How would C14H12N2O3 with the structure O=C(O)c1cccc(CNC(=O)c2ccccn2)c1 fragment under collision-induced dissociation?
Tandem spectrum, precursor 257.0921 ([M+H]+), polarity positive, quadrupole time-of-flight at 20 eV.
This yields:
135.044 [100.0] <C8H7O2+>
239.082 [13.6] <C14H11N2O2+>
257.093 [5.2] <C14H13N2O3+>
Collision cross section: 164.1
